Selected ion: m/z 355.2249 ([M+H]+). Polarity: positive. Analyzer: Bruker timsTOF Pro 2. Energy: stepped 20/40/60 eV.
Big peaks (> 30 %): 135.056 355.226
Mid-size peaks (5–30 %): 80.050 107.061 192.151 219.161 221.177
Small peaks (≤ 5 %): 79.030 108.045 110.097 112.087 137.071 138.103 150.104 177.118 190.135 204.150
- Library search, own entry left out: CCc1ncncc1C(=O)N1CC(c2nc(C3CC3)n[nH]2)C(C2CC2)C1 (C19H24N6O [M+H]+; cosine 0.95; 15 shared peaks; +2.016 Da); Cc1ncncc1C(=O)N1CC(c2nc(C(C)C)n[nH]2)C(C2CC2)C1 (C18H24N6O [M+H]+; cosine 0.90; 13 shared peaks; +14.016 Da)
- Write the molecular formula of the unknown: C19H26N6O
- Composition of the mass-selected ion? C19H27N6O+
- Enter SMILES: C1CC1C1CN(C(=O)c2cncnc2CC)CC1c1nc(C(C)C)n[nH]1
